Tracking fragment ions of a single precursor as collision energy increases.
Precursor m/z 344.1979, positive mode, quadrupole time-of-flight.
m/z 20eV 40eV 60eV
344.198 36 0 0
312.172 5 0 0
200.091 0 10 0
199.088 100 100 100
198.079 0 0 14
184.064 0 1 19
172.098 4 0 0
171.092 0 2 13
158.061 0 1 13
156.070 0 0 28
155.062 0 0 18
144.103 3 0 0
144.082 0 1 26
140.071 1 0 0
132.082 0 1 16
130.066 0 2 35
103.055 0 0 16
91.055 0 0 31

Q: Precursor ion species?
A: [M+H]+
Q: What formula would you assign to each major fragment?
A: 199.088 C12H11N2O+; 198.079 C12H10N2O+; 184.064 C11H8N2O+; 171.092 C11H11N2+; 156.070 C10H8N2+; 155.062 C10H7N2+; 91.055 C7H7+
Q: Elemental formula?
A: C19H25N3O3
Q: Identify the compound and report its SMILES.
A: COCC1CC(OC)CN1C(=O)c1cnn(-c2ccccc2C)c1C
